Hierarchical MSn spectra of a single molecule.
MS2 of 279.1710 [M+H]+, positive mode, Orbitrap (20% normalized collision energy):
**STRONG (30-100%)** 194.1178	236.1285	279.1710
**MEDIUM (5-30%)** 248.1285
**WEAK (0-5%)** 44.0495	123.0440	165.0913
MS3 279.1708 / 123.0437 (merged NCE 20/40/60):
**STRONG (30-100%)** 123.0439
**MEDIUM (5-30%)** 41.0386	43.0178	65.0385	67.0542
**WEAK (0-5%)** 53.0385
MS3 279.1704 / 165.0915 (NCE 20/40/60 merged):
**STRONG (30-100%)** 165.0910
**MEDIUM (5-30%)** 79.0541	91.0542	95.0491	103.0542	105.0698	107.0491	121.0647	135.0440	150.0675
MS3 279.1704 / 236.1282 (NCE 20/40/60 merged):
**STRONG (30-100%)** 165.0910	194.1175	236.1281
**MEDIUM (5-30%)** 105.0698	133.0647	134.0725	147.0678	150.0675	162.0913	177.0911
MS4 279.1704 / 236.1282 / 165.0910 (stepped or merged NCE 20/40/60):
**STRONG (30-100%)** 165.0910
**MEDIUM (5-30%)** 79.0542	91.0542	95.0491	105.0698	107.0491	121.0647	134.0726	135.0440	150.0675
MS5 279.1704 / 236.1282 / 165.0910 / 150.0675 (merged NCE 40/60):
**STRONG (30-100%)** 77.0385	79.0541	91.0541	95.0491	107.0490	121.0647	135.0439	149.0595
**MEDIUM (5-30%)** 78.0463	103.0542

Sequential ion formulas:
C15H23N2O3+, minus C8H16N2O gives C7H7O2+
C15H23N2O3+, minus C5H10N2O gives C10H13O2+
C15H23N2O3+, minus C2H5N gives C13H18NO3+, minus C3H5NO gives C10H13O2+, minus CH3 gives C9H10O2+
1. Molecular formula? C15H22N2O3
2. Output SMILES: CNCCC(=O)N1CCc2cc(OC)c(OC)cc2C1
